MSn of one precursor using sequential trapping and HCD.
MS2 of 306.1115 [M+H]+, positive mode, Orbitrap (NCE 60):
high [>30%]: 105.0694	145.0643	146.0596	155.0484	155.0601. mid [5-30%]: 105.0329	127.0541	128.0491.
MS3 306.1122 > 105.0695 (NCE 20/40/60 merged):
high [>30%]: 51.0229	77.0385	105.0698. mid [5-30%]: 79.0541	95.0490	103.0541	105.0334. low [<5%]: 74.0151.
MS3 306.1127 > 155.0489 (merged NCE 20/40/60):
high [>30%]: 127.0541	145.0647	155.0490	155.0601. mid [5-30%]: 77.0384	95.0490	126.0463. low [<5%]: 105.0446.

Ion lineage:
C19H16NO3+ -(C8H9NO2)-> C11H7O+
formula: C19H15NO3
smiles: CC(=O)Nc1ccc(OC(=O)c2cccc3ccccc23)cc1
name: 4-(acetylamino)phenyl 1-naphthoate
